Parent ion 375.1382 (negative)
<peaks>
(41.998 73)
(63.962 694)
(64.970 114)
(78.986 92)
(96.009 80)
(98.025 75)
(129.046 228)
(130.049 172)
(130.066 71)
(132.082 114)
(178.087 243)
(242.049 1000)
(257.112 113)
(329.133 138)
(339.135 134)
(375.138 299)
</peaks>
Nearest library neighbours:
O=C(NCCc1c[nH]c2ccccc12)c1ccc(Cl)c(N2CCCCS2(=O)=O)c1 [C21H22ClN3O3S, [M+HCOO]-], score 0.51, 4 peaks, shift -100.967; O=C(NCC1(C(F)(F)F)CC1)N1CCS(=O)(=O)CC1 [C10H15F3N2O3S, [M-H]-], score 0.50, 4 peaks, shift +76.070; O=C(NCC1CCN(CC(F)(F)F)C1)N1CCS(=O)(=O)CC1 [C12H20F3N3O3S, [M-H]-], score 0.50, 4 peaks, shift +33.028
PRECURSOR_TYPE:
[M-H]-
So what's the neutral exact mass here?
376.1457
What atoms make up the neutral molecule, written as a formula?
C19H24N2O4S
SMILES:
C1Cc2ccccc2N(C(=O)CNC(=O)C2CC23CCS(=O)(=O)CC3)C1
Instrument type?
Orbitrap ID-X, MSn scans merged into one pseudo-MS2
Energy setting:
stepped or merged NCE 20/30/40/60
